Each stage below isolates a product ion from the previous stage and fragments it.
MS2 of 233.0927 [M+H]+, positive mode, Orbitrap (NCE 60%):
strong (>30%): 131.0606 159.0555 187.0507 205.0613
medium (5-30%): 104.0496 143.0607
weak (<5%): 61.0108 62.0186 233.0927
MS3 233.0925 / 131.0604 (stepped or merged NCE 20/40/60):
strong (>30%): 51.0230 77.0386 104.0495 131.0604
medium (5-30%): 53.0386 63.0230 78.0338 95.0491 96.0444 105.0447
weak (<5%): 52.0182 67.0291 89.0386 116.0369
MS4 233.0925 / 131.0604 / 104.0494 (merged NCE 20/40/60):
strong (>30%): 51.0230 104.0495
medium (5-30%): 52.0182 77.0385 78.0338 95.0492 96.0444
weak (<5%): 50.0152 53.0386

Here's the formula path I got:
C12H13N2O3+, minus C4H6O3 gives C8H7N2+, minus CHN gives C7H6N+
What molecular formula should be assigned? C12H12N2O3. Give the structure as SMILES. CCn1cc(C(=O)O)c(=O)c2ccc(C)nc21. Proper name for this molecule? nalidixic acid.
